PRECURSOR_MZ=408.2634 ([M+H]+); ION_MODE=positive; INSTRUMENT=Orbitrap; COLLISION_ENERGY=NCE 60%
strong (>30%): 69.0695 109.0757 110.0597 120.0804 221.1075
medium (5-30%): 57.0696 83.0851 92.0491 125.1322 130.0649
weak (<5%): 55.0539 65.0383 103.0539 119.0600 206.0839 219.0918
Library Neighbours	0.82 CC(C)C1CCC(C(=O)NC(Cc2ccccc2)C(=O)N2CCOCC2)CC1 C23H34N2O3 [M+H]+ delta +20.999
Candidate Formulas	C19H38ClN3O4 (+2.6 ppm), C25H33N3O2 (-2.8 ppm), C16H35FN7O2P (-3.1 ppm); 19 CHNOPSFCl formulas within 5 ppm
Formula	C25H33N3O2
Fragments	221.1075 C15H13N2+, 120.0804 C8H10N+, 110.0597 C6H8NO+, 109.0757 C6H9N2+, 69.0695 C5H9+
Diagnostic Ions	120.0804 = phenylalanine immonium; 57.0696 = butyl cation
Smiles	C(=O)(NCc1ccccn1)C(Cc1ccccc1)NC(=O)C1CCC(C(C)C)CC1
